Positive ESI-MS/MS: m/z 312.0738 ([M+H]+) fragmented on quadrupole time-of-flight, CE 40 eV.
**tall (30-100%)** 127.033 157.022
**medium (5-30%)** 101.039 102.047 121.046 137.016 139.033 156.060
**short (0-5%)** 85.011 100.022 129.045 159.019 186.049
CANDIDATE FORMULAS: C9H18ClF3NO3P (+0.1 ppm), C14H15ClFN3S (+1.9 ppm), C13H17Cl2F2NO (+3.2 ppm), C8H11F2N5O6 (-3.9 ppm), C11H13ClF3N3O2 (+5.4 ppm); 59 CHNOPSFCl formulas within 10 ppm
FORMULA: C14H15ClFN3S
PRECURSOR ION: C14H16ClFN3S+
GROUPS: secondary amine, benzene ring, aryl fluoride, aryl chloride
SMILES: CC(NCc1nnc(C2CC2)s1)c1c(F)cccc1Cl
